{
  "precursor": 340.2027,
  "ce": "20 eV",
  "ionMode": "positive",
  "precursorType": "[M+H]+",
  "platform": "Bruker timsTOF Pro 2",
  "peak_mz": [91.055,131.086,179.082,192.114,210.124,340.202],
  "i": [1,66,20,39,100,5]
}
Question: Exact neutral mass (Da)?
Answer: 339.1947
Question: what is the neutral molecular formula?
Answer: C20H25N3O2
Question: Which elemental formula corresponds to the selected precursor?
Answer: C20H26N3O2+
Question: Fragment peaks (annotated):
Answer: 210.124 C10H16N3O2+; 192.114 C10H14N3O+; 131.086 C10H11+
Question: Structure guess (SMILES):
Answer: CCc1n[nH]c(=O)c(C(=O)N(C)C2CCc3ccccc3C2)c1CC
